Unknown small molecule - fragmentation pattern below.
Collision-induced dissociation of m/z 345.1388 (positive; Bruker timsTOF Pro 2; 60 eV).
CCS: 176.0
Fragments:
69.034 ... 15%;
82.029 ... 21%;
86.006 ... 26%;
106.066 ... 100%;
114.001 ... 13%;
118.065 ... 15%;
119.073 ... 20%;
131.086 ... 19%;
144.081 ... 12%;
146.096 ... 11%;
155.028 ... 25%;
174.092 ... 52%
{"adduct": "[M+H]+", "formula": "C17H20N4O2S", "smiles": "CNc1snc(C)c1C(=O)NCc1ccc(N2CCCC2=O)cc1"}
